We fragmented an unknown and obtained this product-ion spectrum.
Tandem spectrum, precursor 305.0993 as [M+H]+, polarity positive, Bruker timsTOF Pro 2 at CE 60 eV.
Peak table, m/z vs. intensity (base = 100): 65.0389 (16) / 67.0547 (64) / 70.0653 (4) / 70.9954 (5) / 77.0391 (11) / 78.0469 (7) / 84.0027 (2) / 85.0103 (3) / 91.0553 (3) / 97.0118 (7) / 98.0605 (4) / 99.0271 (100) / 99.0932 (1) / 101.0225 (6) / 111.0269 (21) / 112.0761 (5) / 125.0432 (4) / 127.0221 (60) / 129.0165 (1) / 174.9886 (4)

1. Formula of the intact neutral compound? C12H20N2O3S2
2. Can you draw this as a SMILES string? Cc1cc(S(=O)(=O)N2CCOC(C(C)N)C2)sc1C
3. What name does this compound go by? 1-{4-[(4,5-dimethylthiophen-2-yl)sulfonyl]morpholin-2-yl}ethan-1-amine
